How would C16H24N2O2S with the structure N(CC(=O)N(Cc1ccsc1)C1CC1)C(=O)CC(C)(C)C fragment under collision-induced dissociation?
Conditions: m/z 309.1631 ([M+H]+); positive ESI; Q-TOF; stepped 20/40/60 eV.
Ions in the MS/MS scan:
BIG PEAKS (over 30%): 97.012
MID-SIZE PEAKS (5 to 30%): 99.082 / 154.069 / 156.103 / 211.091
SMALL PEAKS (up to 5%): 128.108 / 252.106
